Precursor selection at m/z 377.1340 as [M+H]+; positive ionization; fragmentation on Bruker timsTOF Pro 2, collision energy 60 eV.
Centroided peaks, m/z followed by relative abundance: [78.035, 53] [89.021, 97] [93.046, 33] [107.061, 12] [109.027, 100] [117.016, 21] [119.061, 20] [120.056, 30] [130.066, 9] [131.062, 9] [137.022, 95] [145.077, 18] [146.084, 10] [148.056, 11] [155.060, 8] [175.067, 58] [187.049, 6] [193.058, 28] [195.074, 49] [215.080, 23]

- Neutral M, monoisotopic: 376.1259
- Formula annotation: C17H15F3N6O
- Anyone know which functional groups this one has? aniline nitrogen; pyridine; pyrrolidine; pyrimidine; trifluoromethyl
- Report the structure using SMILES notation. Cc1cnc(-c2noc(C3(C(F)(F)F)CCN(c4ccccn4)C3)n2)nc1
